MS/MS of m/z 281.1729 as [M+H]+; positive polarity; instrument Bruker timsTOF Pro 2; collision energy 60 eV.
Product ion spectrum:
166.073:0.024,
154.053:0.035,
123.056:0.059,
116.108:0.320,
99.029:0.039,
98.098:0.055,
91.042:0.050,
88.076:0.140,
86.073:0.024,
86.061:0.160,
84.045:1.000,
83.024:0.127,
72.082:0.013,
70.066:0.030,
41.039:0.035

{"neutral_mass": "280.1648", "formula": "C12H20N6O2", "rdbe": "6", "groups": "urea", "smiles": "CC1COCCCN1C(=O)NCc1nnnn1C1CC1"}
